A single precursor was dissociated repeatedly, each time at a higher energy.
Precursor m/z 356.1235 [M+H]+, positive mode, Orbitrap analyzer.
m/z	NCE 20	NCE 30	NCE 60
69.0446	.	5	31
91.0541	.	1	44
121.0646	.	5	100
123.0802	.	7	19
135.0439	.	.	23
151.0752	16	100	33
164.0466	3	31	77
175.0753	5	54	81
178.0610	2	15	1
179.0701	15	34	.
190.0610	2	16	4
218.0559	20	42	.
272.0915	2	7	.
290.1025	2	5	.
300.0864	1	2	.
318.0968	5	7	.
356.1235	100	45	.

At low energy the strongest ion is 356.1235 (C18H18N3O5+), but at high energy 121.0646 (C8H9O+) outgrows it.
{"fragments": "218.0559 C10H8N3O3+, 190.0610 C9H8N3O2+, 179.0701 C10H11O3+, 178.0610 C8H8N3O2+, 164.0466 C9H8O3+, 151.0752 C9H11O2+, 135.0439 C8H7O2+, 123.0802 C8H11O+", "formula": "C18H17N3O5", "smiles": "c1cc(OC)c(C(=O)Cn2cccc(-c3nc(C)no3)c2=O)cc1OC"}
